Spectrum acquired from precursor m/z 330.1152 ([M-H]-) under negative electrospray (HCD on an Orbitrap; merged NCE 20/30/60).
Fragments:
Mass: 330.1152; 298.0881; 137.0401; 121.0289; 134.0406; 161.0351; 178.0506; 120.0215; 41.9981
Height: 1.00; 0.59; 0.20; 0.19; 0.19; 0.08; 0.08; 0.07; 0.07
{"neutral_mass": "331.1220", "precursor_ion": "C18H17FNO4-", "fragments": "298.0881 C17H13FNO3-; 178.0506 C9H8NO3-; 134.0406 C8H5FN-; 121.0289 C7H5O2-; 120.0215 C7H4O2-", "neutral_losses": "CH4O (methanol) to 298.0881", "diagnostic_ions": "41.9981 = cyanate", "formula": "C18H18FNO4", "rdbe": "10", "groups": "ester, amide, methoxy, benzene ring, aryl fluoride", "smiles": "COC(=O)c1ccc(C(=O)NCC(OC)c2cccc(F)c2)cc1"}
